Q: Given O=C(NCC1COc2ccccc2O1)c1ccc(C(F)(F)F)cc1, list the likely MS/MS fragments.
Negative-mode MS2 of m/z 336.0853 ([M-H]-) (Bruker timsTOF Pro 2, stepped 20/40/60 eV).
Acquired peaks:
LARGE at m/z 109.0299 [C6H5O2-]	188.0328 [C8H5F3NO-].
MEDIUM at m/z 108.0218 [C6H4O2-]	336.0858 [C17H13F3NO3-].
SMALL at m/z 135.0450 [C8H7O2-]	145.0267 [C7H4F3-].
Ion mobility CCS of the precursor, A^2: 177.5
